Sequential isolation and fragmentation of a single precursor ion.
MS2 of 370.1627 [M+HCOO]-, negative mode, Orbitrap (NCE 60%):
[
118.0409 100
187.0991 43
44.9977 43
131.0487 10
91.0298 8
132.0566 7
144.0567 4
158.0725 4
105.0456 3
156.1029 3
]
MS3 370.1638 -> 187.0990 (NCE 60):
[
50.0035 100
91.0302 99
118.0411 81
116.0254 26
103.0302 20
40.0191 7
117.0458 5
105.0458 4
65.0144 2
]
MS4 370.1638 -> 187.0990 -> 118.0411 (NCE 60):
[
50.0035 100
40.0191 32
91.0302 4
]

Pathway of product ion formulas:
C17H20N7O3- -(C7H9N3O3)-> C10H11N4- -(C4H7N)-> C6H4N3-
Candidate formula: C16H19N7O. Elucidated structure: CCn1cc(NC(=O)N2CCN(c3ccc(C#N)cn3)CC2)cn1.
